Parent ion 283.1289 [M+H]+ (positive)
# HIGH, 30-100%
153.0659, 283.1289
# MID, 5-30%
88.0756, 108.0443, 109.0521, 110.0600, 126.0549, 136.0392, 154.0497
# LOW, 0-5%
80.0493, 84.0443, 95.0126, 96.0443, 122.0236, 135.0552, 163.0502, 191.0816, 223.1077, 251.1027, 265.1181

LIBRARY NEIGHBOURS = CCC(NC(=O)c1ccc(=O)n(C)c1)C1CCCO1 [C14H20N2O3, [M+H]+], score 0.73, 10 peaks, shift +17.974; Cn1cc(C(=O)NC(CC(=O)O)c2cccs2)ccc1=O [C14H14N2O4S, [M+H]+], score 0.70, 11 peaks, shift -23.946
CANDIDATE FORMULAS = C13H18N2O5 (+0.2 ppm), C19H16F2 (-1.4 ppm), C10H19FN2O6 (-3.9 ppm); 11 CHNOPSFCl formulas within 5 ppm
FORMULA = C13H18N2O5
FRAGMENTS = 154.0497 C7H8NO3+, 153.0659 C7H9N2O2+, 136.0392 C7H6NO2+, 126.0549 C6H8NO2+, 110.0600 C6H8NO+, 109.0521 C6H7NO+, 108.0443 C6H6NO+, 88.0756 C4H10NO+
RDBE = 6
SMILES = COCC(C)(CC(=O)O)NC(=O)c1ccc(=O)n(C)c1
INSTRUMENT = Orbitrap ID-X
COLLISION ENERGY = NCE 15/20/60 merged
